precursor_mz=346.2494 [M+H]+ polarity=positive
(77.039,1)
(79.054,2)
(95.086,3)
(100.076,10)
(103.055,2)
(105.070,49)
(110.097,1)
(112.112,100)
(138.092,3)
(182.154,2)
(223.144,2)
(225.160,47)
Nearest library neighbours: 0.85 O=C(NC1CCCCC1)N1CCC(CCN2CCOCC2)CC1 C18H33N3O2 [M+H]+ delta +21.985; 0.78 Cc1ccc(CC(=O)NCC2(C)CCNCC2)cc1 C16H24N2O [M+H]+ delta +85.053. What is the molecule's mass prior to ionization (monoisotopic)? 345.2416. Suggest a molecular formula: C20H31N3O2. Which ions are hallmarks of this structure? 100.076 = methylene-morpholinium. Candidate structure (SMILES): Cc1ccccc1CNC(=O)N1CCC(CCN2CCOCC2)CC1. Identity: N-[(2-methylphenyl)methyl]-4-[2-(morpholin-4-yl)ethyl]piperidine-1-carboxamide. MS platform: Bruker timsTOF Pro 2. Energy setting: 40 eV. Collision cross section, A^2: 176.8.
